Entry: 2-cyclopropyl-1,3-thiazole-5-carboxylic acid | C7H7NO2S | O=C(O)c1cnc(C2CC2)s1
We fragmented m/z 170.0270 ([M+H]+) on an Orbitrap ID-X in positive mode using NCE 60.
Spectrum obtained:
58.995|100 98.006|42(C4H4NS+) 85.010|15 54.034|15 57.987|12
86.006|10(C3H4NS+) 44.979|8 126.037|8(C6H8NS+) 68.049|7 99.013|5(C4H5NS+)
41.038|4(C3H5+) 56.979|3 116.016|3(C4H6NOS+) 80.049|3 70.028|3
93.057|3
